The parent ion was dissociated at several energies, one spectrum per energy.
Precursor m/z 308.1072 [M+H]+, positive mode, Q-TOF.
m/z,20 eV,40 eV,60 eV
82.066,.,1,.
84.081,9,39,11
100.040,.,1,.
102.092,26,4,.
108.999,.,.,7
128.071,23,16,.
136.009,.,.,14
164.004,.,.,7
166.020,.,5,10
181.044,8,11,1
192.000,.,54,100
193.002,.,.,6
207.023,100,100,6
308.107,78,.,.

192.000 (C8H4N2O2S+) becomes the base peak at high energy, while 207.023 (C9H7N2O2S+) holds that role at low energy.
FRAGMENTS	207.023 C9H7N2O2S+, 192.000 C8H4N2O2S+, 181.044 C8H9N2OS+, 136.009 C6H4N2S+, 128.071 C6H10NO2+, 102.092 C5H12NO+, 84.081 C5H10N+
FORMULA	C14H17N3O3S
SMILES	COc1cccc2sc(NC(=O)N3CCC(O)CC3)nc12
NAME	4-hydroxy-N-(4-methoxy-1,3-benzothiazol-2-yl)piperidine-1-carboxamide
